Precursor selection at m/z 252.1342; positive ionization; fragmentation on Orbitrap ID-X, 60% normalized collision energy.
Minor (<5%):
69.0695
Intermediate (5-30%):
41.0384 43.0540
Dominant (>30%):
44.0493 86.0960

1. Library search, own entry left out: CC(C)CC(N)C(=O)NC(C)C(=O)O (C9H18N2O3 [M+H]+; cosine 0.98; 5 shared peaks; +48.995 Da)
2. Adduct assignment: [M+H]+
3. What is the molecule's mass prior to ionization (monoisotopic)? 251.1270
4. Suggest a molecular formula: C12H17N3O3
5. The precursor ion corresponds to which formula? C12H18N3O3+
6. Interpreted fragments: 86.0960 C5H12N+, 44.0493 C2H6N+, 43.0540 C3H7+
7. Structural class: Organic acids and derivatives > Carboxylic acids and derivatives
8. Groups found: amide; primary amine; nitro; benzene ring
9. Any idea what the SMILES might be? O=C(Nc1ccc([N+](=O)[O-])cc1)C(N)CC(C)C
